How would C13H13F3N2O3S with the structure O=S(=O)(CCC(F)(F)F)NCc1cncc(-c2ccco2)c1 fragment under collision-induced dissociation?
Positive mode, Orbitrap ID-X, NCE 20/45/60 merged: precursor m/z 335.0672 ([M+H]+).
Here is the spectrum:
S (>30%): 145.0522 [C9H7NO+], 173.0711 [C10H9N2O+], 174.0788 [C10H10N2O+], 335.0671 [C13H14F3N2O3S+]
M (5-30%): 146.0599 [C9H8NO+], 158.0600 [C10H8NO+], 175.0867 [C10H11N2O+], 177.0421
